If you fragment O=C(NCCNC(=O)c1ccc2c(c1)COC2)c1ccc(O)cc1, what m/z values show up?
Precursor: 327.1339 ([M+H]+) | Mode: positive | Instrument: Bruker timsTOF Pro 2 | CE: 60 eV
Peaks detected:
65.039 16 C5H5+
91.054 69 C7H7+
93.034 64 C6H5O+
119.049 61 C8H7O+
121.029 100 C7H5O2+
147.045 28 C9H7O2+
161.084 3 C10H11NO+
162.092 5 C10H12NO+
163.088 3 C9H11N2O+
190.086 16 C11H12NO2+
